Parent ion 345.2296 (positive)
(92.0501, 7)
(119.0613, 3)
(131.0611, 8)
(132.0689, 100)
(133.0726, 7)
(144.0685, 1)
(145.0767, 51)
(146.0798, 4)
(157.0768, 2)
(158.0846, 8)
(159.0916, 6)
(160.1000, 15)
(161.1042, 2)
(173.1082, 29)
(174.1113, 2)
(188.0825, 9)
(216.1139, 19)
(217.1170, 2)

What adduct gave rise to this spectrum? [M+H]+
Formula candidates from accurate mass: C14H31F3N4S (+0.5 ppm), C19H28N4O2 (+3.2 ppm), C13H30F2N4O4 (-3.5 ppm), C9H26F2N10O2 (+4.3 ppm); 21 CHNOPSFCl formulas within 10 ppm
What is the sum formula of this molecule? C19H28N4O2
Peak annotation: 173.1082 C11H13N2+, 145.0767 C9H9N2+, 132.0689 C8H8N2+
Identify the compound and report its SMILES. CCn1c(CCNC(=O)N2CCOC(C)(CC)C2)nc2ccccc21
Which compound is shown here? 2-ethyl-N-[2-(1-ethyl-1H-1,3-benzodiazol-2-yl)ethyl]-2-methylmorpholine-4-carboxamide
Instrument: Bruker timsTOF Pro 2
Collision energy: 60 eV
